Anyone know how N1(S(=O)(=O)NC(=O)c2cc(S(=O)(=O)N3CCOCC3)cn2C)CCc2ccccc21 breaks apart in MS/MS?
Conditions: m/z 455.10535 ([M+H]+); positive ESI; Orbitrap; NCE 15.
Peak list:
86.05972 | 7 <C4H8NO+>; 118.06481 | 58 <C8H8N+>; 119.07259 | 100 <C8H9N+>; 120.08012 | 12 <C8H10N+>; 134.05984 | 9; 144.01097 | 9 <C5H6NO2S+>; 182.02690 | 64 <C8H8NO2S+>; 231.07970 | 64 <C9H15N2O3S+>; 240.11307 | 16; 241.12009 | 9; 257.05893 | 12 <C10H13N2O4S+>; 455.10483 | 11 <C18H23N4O6S2+>
